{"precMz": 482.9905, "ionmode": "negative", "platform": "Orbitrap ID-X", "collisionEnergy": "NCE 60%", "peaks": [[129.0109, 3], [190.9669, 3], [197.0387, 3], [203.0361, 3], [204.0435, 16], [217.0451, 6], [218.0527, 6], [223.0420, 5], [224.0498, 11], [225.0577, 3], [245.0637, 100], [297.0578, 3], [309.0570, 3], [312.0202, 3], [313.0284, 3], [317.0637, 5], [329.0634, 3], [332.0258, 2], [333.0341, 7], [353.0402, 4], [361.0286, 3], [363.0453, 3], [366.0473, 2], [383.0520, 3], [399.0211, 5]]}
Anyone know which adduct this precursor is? [M-H]-
Computed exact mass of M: 483.9975
Provide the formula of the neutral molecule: C19H12Cl2F2N4O3S
Please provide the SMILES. Nc1ncc(C#Cc2c(F)ccc(NS(=O)(=O)c3cc(Cl)cc(CO)c3Cl)c2F)cn1
Molecule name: GCN2-IN-6
